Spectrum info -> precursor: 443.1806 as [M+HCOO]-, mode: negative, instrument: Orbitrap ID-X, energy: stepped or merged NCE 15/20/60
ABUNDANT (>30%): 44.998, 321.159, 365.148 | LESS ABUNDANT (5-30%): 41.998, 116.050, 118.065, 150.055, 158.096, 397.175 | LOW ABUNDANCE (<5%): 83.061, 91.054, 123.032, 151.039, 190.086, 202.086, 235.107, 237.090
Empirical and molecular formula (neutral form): C22H26N2O5. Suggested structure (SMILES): O=C(NCCCC(=O)NC(Cc1ccccc1)C(=O)OC)c1cccc(OC)c1.
